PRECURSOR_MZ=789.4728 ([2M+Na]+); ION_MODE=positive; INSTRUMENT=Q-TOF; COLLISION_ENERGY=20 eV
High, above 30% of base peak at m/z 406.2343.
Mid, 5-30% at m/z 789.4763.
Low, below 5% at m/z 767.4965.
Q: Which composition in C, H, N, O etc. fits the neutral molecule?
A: C20H29N7O
Q: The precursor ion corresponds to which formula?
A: C40H58N14NaO2+
